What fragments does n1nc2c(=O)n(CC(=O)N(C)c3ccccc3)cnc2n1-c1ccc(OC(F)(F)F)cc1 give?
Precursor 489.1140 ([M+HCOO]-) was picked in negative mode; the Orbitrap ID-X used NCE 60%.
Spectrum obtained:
• 44.9977 | 100
• 84.9901 | 61
• 93.0088 | 3
• 106.0657 | 10
• 117.0452 | 89
• 132.0322 | 15
• 156.0324 | 3
• 201.0273 | 24
• 211.0379 | 14
• 225.0274 | 13
• 252.0384 | 3
• 261.0907 | 4
• 280.0330 | 30
• 302.0900 | 29
• 308.0277 | 8
• 332.0995 | 4
• 356.0618 | 9
